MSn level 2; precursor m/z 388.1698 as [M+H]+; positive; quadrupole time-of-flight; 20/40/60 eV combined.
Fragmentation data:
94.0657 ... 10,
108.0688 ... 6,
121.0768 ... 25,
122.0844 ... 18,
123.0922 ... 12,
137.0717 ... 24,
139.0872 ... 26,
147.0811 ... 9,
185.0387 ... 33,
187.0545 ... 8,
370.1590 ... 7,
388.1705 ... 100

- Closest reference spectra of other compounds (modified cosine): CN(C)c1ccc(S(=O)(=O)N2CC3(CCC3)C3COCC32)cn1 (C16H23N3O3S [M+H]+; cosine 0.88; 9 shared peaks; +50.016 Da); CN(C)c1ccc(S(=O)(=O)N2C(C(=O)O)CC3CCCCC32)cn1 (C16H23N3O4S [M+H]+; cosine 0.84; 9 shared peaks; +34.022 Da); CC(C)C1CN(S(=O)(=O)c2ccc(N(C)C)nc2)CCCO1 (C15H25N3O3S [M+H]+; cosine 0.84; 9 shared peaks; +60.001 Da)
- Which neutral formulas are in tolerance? C15H20F3N7O2 (-1.4 ppm), C20H25N3O3S (+2.2 ppm), C10H23F2N9O3S (+3.3 ppm), C18H22FN7S (-4.2 ppm), C13H26FN3O9 (-7.2 ppm); 93 CHNOPSFCl formulas within 10 ppm
- what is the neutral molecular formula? C20H25N3O3S
- Fragmentation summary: 370.1590 C20H24N3O2S+, 147.0811 C10H11O+, 123.0922 C7H11N2+, 122.0844 C7H10N2+, 121.0768 C7H9N2+, 108.0688 C6H8N2+, 94.0657 C6H8N+
- Which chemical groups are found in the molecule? sulfonamide; benzene ring; pyridine; piperidine
- Structure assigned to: 5-({3,4-dihydrospiro[2-benzopyran-1,4'-piperidin]-1'-yl}sulfonyl)-N,N-dimethylpyridin-2-amine
- Connectivity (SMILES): S(=O)(=O)(c1ccc(N(C)C)nc1)N1CCC2(CC1)OCCc1ccccc12
